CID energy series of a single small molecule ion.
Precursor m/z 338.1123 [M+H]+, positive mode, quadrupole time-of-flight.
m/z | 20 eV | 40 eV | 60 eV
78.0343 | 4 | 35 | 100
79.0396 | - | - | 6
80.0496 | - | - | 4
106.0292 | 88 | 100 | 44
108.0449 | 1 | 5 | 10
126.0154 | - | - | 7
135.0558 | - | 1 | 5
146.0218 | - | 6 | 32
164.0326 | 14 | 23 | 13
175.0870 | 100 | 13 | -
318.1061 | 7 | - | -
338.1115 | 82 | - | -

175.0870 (C10H11N2O+) dominates at low energy and 78.0343 (C5H4N+) at high energy.
1. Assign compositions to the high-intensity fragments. 175.0870 C10H11N2O+, 164.0326 C6H5F3NO+, 146.0218 C6H3F3N+, 108.0449 C6H6NO+, 106.0292 C6H4NO+, 78.0343 C5H4N+
2. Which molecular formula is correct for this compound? C16H14F3N3O2
3. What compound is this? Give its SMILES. O=C(c1cccnc1)N1CCC(Oc2ccc(C(F)(F)F)cn2)C1
